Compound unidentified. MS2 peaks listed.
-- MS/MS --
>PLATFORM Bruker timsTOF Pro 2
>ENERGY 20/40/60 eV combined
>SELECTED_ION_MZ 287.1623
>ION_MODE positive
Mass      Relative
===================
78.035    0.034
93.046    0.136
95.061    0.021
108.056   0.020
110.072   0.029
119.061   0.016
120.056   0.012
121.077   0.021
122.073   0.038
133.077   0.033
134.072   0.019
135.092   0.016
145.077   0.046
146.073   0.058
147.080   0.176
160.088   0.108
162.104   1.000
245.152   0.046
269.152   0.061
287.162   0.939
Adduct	[M+H]+
Formula	C14H18N6O
Rdbe	9
Smiles	C(C)(=O)Nc1ccn(C2CCN(c3nccc(C)n3)C2)n1
